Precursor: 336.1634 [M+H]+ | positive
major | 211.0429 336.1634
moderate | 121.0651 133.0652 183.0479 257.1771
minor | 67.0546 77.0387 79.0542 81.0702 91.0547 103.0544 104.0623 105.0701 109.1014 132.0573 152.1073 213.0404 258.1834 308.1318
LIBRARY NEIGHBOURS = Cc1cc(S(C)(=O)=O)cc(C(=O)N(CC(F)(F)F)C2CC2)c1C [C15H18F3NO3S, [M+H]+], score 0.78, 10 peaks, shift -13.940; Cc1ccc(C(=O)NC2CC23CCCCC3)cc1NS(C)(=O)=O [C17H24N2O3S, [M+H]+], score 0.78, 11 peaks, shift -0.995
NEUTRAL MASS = 335.1555
CANDIDATE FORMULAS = C18H25NO3S (+1.8 ppm), C10H21N7O6 (+2.4 ppm), C10H24ClF2N5O3 (+7.6 ppm); 38 CHNOPSFCl formulas within 10 ppm
FORMULA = C18H25NO3S
PRECURSOR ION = C18H26NO3S+
FRAGMENTS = 257.1771 C17H23NO+; 211.0429 C10H11O3S+; 183.0479 C9H11O2S+; 133.0652 C9H9O+; 121.0651 C8H9O+
GROUPS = amide, sulfone, benzene ring, piperidine
SMILES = Cc1cc(S(C)(=O)=O)cc(C(=O)N2CCC3(CCC3)CC2)c1C
INSTRUMENT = Bruker timsTOF Pro 2
COLLISION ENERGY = stepped 20/40/60 eV
CCS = 186.6
